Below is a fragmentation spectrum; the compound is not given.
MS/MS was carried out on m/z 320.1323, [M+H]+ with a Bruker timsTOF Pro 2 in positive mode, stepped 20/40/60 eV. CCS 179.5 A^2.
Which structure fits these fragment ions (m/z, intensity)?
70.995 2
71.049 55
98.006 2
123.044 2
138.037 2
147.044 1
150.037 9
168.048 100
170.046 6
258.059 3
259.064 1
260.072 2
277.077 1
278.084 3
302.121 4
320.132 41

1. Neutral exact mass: 319.1242
2. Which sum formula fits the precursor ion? C17H22NO3S+
3. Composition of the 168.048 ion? C8H10NOS+
4. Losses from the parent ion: H2O (water) to 302.121; C3H6 (propene) to 278.084
5. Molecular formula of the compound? C17H21NO3S
6. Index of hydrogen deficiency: 8
7. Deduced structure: C(CC)Oc1ccc(OCc2csc(C3CCCO3)n2)cc1
